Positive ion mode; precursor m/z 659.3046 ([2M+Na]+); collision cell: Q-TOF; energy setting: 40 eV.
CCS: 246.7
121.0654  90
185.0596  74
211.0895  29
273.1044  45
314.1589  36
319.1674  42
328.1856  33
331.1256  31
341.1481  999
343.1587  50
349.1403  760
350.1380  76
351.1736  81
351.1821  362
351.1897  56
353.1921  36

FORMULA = C17H22N2O4
FRAGMENTS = 341.1481 C17H22N2NaO4+, 185.0596 C12H9O2+, 121.0654 C8H9O+
SMILES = C=CC(O)C(=O)N1CCCN(Cc2ccc(OC)cc2)C(=O)C1
